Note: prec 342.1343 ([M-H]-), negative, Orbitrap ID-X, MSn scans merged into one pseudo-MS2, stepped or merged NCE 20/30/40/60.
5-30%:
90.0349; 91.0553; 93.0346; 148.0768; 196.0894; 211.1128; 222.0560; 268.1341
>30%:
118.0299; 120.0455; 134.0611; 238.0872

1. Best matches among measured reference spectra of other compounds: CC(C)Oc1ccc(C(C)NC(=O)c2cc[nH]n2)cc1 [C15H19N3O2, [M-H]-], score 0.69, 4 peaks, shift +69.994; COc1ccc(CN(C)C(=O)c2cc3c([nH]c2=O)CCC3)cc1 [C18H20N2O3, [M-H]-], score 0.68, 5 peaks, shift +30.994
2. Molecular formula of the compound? C19H21NO5
3. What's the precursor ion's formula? C19H20NO5-
4. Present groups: carboxylic acid; amide; alcohol; methoxy; benzene ring
5. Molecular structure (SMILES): COc1ccc(C(CO)N(C)C(=O)c2cc(C(=O)O)ccc2C)cc1
